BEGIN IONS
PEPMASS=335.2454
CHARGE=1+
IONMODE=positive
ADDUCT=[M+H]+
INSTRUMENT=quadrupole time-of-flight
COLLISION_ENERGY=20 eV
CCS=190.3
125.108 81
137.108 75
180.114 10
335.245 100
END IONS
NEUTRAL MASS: 334.2369
CANDIDATE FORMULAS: C16H35N2O3P (-1.2 ppm), C11H30N10S (+1.7 ppm), C18H30N4O2 (+3.7 ppm), C18H38OS2 (+5.1 ppm), C13H31ClN8 (+6.3 ppm); 12 CHNOPSFCl formulas within 10 ppm
FORMULA: C18H30N4O2
FRAGMENTS: 180.114 C9H14N3O+; 137.108 C8H13N2+; 125.108 C7H13N2+
RDBE: 6
SMILES: CCOC1CC(NC(=O)NCc2c(C)nn(CC)c2C)C12CCC2
